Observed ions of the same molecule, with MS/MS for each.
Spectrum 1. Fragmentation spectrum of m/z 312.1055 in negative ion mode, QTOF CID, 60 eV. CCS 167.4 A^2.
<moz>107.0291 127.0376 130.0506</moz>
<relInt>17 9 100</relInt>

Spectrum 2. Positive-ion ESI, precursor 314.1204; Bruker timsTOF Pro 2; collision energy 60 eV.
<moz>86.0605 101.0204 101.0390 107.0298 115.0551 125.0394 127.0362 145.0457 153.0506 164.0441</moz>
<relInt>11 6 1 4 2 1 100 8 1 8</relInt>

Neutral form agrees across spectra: 313.1128 from 312.1055 as [M-H]-; 313.1131 from 314.1204 as [M+H]+.
Formula	C15H17F2NO4
Fragments	from the [M-H]- precursor, 130.0506 C5H8NO3-, 127.0376 C7H5F2-, 107.0291 C7H4F-
Smiles	O=C(O)C1CN(C(=O)CCCc2ccc(F)c(F)c2)CCO1
